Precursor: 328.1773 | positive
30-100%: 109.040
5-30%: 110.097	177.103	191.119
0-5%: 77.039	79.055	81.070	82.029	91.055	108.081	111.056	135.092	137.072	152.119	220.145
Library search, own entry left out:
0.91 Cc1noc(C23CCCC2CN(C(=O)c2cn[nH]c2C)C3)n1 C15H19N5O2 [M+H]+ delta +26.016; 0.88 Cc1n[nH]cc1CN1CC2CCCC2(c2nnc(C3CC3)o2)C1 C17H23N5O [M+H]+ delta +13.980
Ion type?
[M+H]+
Proposed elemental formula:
C17H21N5O2
Which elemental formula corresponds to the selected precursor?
C17H22N5O2+
For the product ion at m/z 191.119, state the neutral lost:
C6H7N3O
Unsaturation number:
10
Compound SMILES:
Cc1[nH]ncc1C(=O)N1CC2CCCC2(c2nnc(C3CC3)o2)C1
Which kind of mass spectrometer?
Bruker timsTOF Pro 2
CE:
60 eV
CCS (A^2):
178.8
